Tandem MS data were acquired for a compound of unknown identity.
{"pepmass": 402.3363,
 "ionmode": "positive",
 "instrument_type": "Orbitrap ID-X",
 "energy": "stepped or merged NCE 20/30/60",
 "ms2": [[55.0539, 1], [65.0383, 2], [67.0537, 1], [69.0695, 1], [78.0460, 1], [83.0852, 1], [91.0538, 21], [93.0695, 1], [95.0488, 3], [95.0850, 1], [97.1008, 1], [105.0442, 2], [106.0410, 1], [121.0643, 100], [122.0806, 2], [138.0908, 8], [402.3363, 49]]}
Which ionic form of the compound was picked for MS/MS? [M+H]+
Formula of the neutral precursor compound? C26H43NO2
Give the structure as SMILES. CCCCCCCCC=CCCCCCCCC(=O)NCc1cccc(OC)c1
Proper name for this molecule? (9Z)-N-[(3-Methoxyphenyl)methyl]-9-octadecenamide
Producer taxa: Lepidium meyenii
